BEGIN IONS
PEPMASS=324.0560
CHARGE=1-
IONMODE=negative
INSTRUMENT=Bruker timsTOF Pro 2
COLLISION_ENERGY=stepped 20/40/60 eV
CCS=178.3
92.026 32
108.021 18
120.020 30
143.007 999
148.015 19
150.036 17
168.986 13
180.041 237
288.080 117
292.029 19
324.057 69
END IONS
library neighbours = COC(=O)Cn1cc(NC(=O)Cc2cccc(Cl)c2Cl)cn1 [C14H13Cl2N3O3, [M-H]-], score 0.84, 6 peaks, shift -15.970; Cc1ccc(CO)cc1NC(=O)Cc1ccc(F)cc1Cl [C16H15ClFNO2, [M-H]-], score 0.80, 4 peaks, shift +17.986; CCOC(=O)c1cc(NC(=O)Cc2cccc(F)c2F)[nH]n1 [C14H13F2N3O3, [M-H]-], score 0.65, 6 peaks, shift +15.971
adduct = [M-H]-
neutral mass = 325.0629
formula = C14H13ClFN3O3
smiles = COC(=O)Cn1cc(NC(=O)Cc2ccc(F)cc2Cl)cn1
